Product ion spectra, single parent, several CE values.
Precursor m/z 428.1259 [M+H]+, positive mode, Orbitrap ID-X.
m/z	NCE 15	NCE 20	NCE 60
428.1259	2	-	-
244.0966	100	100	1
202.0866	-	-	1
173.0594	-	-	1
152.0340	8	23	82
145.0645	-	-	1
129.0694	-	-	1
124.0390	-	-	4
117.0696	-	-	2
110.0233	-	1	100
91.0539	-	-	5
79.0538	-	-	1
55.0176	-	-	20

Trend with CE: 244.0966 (C14H14NO3+) dominant early, 110.0233 (C5H4NO2+) dominant late.
Major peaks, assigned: 244.0966 C14H14NO3+, 152.0340 C7H6NO3+, 110.0233 C5H4NO2+, 55.0176 C3H3O+. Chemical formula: C23H22ClNO5. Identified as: 1-(3-chlorophenyl)-1-oxopropan-2-yl 3-(1,3-dioxooctahydro-4,6-ethenocyclopropa[f]isoindol-2(1H)-yl)propanoate. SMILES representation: CC(OC(=O)CCN1C(=O)C2C3C=CC(C4CC34)C2C1=O)C(=O)c1cccc(Cl)c1.
